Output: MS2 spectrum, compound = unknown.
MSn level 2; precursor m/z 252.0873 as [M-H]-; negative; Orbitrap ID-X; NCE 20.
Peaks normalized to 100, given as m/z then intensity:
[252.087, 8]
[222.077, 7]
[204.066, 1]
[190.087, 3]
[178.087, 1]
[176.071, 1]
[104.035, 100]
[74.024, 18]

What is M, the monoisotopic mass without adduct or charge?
253.0950
Formula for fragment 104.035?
C3H6NO3-
Identify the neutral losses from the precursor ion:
CH2O (formaldehyde) to 222.077
What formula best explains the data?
C12H15NO5
What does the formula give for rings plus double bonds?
6
What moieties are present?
carboxylic acid; amide; alcohol; methoxy; benzene ring
Report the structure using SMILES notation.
COc1ccc(CC(=O)NC(CO)C(=O)O)cc1
